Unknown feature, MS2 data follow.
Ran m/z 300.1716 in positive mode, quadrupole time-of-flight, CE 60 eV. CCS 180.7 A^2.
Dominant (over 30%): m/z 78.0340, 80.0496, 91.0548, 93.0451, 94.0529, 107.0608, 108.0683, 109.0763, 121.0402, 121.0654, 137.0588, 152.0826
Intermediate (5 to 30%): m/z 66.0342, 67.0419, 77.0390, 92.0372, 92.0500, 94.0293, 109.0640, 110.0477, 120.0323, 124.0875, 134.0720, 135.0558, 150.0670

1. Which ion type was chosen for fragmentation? [M+H]+
2. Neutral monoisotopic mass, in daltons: 299.1634
3. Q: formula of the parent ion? C17H22N3O2+
4. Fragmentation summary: 121.0402 C6H5N2O+; 91.0548 C7H7+; 80.0496 C5H6N+
5. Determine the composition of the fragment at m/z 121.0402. C6H5N2O+
6. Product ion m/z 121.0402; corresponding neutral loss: C11H17NO
7. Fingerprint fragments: 91.0548 = benzyl/tropylium
8. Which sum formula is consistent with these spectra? C17H21N3O2
9. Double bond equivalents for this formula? 9
10. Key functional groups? amide; methoxy; aniline nitrogen; benzene ring; pyridine
11. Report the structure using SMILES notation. c1cc(C(=O)NC(CC)c2ccccc2OC)cc(NC)n1
12. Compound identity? N-[1-(2-methoxyphenyl)propyl]-2-(methylamino)pyridine-4-carboxamide
